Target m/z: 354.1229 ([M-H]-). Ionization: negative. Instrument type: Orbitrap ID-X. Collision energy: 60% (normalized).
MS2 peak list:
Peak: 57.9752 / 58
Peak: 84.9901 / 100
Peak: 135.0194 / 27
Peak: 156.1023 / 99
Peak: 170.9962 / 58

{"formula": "C16H22ClN3O4", "fragments": "170.9962 C6H4ClN2O2-; 156.1023 C8H14NO2-; 135.0194 C6H3N2O2-", "groups": "amide, alcohol, tertiary amine, nitro, benzene ring, aryl chloride", "smiles": "CC(C(=O)Nc1cc([N+](=O)[O-])ccc1Cl)N(C)CC1CCCC1O"}
